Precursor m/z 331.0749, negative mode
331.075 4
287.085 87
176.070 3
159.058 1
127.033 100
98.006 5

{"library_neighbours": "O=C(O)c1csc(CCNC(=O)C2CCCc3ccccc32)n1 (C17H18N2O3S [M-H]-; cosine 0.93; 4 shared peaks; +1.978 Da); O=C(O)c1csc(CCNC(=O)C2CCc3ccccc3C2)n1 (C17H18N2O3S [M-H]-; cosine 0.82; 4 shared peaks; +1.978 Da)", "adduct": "[M-H]-", "candidate_formulas": "C16H16N2O4S (-2.7 ppm), C20H8N6 (+3.4 ppm), C9H16N8O2S2 (-4.8 ppm), C9H13F5N6S (-6.3 ppm), C9H10F2N8O4 (+8.6 ppm); 87 CHNOPSFCl formulas within 10 ppm", "formula": "C16H16N2O4S", "neutral_losses": "CO2 (carbon dioxide) to 287.085", "smiles": "O=C(O)c1csc(CCNC(=O)C2CCOc3ccccc32)n1", "instrument": "Bruker timsTOF Pro 2", "collision_energy": "20 eV", "ccs": "195.1"}
